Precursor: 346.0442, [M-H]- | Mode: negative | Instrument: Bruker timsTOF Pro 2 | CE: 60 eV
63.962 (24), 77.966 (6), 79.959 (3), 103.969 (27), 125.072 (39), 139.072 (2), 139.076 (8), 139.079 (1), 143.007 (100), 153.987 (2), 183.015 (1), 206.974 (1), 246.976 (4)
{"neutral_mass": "347.0507", "formula": "C13H15ClFN3O3S", "precursor_ion": "C13H14ClFN3O3S-", "fragments": "143.007 C7H5ClF-; 125.072 C6H9N2O-; 79.959 O3S-; 77.966 NO2S-; 63.962 O2S-", "name": "N-(5-tert-butyl-1,2,4-oxadiazol-3-yl)-1-(3-chloro-4-fluorophenyl)methanesulfonamide", "smiles": "CC(C)(C)c1nc(NS(=O)(=O)Cc2ccc(F)c(Cl)c2)no1"}
